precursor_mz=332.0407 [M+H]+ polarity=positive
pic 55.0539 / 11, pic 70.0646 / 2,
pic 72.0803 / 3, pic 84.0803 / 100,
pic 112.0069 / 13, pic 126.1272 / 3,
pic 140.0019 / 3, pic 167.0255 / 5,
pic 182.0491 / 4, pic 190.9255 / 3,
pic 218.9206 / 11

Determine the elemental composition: C14H19BrClNO
Q: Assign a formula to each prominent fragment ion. 218.9206 C7H5BrClO+; 190.9255 C6H5BrCl+; 182.0491 C10H11ClO+; 167.0255 C9H8ClO+; 140.0019 C7H5ClO+; 112.0069 C6H5Cl+; 84.0803 C5H10N+; 55.0539 C4H7+
Any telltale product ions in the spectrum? 70.0646 = pyrrolinium (proline/pyrrolidine immonium)
In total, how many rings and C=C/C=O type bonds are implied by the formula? 5
Give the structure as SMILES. Clc1cc(Br)ccc1OCCCCN1CCCC1
Which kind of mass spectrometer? Orbitrap ID-X
Collision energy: 60% (normalized)
